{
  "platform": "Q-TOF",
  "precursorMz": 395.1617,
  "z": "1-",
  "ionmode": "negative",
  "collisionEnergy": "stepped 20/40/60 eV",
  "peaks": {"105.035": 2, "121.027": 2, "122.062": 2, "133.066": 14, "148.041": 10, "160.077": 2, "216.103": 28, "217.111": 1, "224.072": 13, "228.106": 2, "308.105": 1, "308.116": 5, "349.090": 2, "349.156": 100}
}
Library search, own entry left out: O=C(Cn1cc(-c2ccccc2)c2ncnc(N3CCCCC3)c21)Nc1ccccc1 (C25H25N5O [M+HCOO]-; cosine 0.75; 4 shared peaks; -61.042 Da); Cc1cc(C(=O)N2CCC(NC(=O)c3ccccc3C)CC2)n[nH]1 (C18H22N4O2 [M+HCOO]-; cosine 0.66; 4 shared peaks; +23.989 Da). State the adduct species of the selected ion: [M+HCOO]-. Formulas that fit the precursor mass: C21H22N2O3 (+1.3 ppm), C10H25ClF2N6O3 (-2.8 ppm), C16H22F4N2O2 (+5.0 ppm), C17H28ClFO4 (-7.2 ppm), C13H23FN4O6 (+9.5 ppm); 56 CHNOPSFCl formulas within 10 ppm. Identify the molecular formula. C21H22N2O3. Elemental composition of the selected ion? C22H23N2O5-. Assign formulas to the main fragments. 349.156 C21H21N2O3-; 224.072 C14H10NO2-; 216.103 C13H14NO2-; 148.041 C8H6NO2-; 133.066 C9H9O-. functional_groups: amide, benzene ring. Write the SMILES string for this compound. C1(C)CN(C(=O)c2cccc(C(=O)NC3CC3)c2)c2cc(C)ccc2O1.
